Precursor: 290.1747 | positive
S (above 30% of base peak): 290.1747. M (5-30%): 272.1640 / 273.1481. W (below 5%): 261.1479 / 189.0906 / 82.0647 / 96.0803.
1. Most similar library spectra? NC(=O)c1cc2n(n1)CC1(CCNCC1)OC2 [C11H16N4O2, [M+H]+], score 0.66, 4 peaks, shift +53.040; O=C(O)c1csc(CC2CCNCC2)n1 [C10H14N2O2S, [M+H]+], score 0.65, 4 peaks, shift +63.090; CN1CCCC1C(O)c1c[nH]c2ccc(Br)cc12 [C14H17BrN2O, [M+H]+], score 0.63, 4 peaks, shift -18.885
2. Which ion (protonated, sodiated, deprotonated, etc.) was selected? [M+H]+
3. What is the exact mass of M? 289.1678
4. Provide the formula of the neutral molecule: C17H23NO3
5. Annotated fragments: 273.1481 C17H21O3+, 272.1640 C17H22NO2+, 261.1479 C16H21O3+
6. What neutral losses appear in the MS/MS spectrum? H3N (ammonia) to 273.1481; H2O (water) to 272.1640
7. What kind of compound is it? Indanes / Indanones
8. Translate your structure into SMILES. COc1cc2c(cc1OC)C(=O)C(CC1CCNCC1)C2
9. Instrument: Orbitrap ID-X
10. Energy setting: NCE 20
